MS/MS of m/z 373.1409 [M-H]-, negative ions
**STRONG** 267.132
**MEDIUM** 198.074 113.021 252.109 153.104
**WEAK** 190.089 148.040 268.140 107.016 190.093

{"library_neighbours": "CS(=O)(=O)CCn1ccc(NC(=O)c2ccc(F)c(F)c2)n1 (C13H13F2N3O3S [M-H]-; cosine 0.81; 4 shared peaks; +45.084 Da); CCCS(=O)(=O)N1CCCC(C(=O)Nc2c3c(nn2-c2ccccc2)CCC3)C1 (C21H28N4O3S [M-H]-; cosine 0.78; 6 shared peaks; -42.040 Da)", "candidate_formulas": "C17H24F2N2O3S (+1.6 ppm), C12H28ClFN6S2 (-2.0 ppm), C15H26F4N2S2 (+2.2 ppm), C15H26F3O5P (+3.2 ppm); 104 CHNOPSFCl formulas within 10 ppm", "formula": "C17H24F2N2O3S", "smiles": "CCCS(=O)(=O)N1CCCC(C(=O)NC(C)c2ccc(F)c(F)c2)C1", "instrument": "Bruker timsTOF Pro 2", "collision_energy": "40 eV", "ccs": "182.4"}
